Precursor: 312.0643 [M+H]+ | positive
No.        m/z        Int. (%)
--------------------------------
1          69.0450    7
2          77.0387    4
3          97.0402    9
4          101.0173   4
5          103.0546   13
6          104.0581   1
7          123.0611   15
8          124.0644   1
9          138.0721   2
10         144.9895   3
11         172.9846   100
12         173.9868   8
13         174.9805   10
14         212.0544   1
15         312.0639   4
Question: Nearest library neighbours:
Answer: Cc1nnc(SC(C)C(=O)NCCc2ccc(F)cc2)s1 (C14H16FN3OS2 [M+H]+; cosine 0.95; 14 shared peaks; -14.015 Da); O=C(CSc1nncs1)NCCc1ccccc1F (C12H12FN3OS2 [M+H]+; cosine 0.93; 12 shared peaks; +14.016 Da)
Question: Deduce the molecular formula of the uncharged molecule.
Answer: C13H14FN3OS2
Question: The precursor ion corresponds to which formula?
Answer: C13H15FN3OS2+
Question: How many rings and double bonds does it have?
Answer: 8
Question: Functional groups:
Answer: amide, thioether, benzene ring, aryl fluoride
Question: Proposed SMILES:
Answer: Cc1nnc(SCC(=O)NCCc2ccccc2F)s1
Question: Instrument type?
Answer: Bruker timsTOF Pro 2
Question: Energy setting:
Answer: stepped 20/40/60 eV
Question: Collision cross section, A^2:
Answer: 167.5
